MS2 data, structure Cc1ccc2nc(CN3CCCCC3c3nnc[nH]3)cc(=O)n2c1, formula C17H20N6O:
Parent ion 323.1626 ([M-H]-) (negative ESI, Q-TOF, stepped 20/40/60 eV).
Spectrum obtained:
82.0414:49[C3H4N3-] 107.0614:156[C6H7N2-] 131.0614:21[C8H7N2-] 134.0725:98[C7H8N3-] 188.0829:148[C10H10N3O-] 215.0942:312 240.1143:361[C14H14N3O-] 323.1634:999[C17H19N6O-]
CCS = 188.9
